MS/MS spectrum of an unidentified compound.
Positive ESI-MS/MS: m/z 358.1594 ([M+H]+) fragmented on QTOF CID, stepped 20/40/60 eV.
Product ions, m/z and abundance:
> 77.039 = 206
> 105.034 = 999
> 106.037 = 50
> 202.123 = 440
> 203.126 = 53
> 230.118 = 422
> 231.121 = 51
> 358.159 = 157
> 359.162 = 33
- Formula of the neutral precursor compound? C19H23N3O2S
- What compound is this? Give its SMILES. CN(Cc1nccs1)C(=O)C1(C)CCCN(C(=O)c2ccccc2)C1
